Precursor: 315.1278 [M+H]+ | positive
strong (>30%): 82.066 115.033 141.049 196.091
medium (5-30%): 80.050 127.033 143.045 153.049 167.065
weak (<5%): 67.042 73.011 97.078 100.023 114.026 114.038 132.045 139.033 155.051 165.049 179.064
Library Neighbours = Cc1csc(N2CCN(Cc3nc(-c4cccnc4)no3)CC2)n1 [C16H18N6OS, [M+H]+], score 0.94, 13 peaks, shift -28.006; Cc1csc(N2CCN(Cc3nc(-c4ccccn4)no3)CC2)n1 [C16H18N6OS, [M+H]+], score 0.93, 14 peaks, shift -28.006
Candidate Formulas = C16H18N4OS (+1.2 ppm), C13H16F2N4O3 (+4.7 ppm), C10H21Cl2FN6 (+5.2 ppm), C10H23ClN4O3S (+8.2 ppm); 44 CHNOPSFCl formulas within 10 ppm
Formula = C16H18N4OS
Precursor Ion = C16H19N4OS+
Smiles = Cc1csc(N2CCN(Cc3nc4ccccc4o3)CC2)n1
Instrument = Bruker timsTOF Pro 2
Collision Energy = 40 eV
Ccs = 176.7
